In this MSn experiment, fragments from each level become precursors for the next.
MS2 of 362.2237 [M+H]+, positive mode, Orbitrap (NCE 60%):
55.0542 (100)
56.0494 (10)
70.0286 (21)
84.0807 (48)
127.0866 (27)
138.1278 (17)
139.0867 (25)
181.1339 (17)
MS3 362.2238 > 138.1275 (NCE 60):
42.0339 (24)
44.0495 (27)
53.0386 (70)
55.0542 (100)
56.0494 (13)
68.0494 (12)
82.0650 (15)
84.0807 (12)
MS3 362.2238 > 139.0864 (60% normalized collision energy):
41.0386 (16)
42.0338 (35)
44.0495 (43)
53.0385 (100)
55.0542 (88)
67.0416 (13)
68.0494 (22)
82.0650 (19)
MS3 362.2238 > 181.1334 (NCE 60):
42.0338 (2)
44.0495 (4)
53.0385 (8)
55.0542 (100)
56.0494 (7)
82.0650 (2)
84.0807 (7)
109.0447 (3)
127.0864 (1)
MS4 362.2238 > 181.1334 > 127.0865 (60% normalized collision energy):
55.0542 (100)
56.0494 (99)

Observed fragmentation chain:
C20H29FN3O2+ -(C11H13FN2O2)-> C9H16N+
C20H29FN3O2+ -(C13H18FNO)-> C7H11N2O+
C20H29FN3O2+ -(C10H12FNO)-> C10H17N2O+ -(C4H6)-> C6H11N2O+
Assigned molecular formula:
C20H28FN3O2
Tentative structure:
O=C(NC1CCN(CC2CC2)CC1)N1CCOC(c2cccc(F)c2)C1
